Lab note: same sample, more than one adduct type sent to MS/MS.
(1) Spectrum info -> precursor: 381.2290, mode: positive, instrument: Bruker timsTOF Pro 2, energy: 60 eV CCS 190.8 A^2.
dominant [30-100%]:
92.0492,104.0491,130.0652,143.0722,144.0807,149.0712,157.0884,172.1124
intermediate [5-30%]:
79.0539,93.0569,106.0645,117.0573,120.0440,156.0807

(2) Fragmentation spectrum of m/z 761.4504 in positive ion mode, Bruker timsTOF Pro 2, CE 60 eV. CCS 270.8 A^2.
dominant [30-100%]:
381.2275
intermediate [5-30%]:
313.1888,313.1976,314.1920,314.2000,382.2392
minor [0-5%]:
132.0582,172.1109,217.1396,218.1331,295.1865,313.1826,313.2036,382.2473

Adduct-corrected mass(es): 380.2217 from 381.2290 as [M+H]+; 380.2216 from 761.4504 as [2M+H]+.
Which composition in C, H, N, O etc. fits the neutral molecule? C22H28N4O2. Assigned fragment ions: from the [M+H]+ precursor, 172.1124 C12H14N+; 149.0712 C8H9N2O+; 144.0807 C10H10N+; 130.0652 C9H8N+; 92.0492 C6H6N+. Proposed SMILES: O=C(NC1CC(Cn2ccnc2)CC1O)C1(c2cccnc2)CC2(CCC2)C1.
